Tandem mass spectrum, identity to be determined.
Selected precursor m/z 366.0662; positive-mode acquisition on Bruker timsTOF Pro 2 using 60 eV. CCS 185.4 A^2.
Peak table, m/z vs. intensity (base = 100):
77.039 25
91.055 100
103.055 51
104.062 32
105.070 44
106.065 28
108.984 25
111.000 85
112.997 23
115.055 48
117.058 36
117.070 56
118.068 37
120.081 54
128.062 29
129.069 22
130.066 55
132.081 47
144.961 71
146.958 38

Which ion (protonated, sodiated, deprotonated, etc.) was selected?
[M+H]+
Assigned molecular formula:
C18H17Cl2NO3
Enter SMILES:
O=C(COc1cc(Cl)ccc1Cl)N1CCOC(c2ccccc2)C1
